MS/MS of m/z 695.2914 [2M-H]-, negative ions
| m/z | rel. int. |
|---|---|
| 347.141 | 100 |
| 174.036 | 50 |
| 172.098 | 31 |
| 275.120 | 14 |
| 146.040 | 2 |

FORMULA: C18H21FN2O4
PRECURSOR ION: C36H41F2N4O8-
GROUPS: carboxylic acid; amide; benzene ring; indole; aryl fluoride
SMILES: O=C(O)CCN(CC1CCCO1)C(=O)Cc1c[nH]c2ccc(F)cc12
NAME: 3-[2-(5-fluoro-1H-indol-3-yl)-N-[(oxolan-2-yl)methyl]acetamido]propanoic acid
INSTRUMENT: Bruker timsTOF Pro 2
COLLISION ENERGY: 40 eV
CCS: 239.3
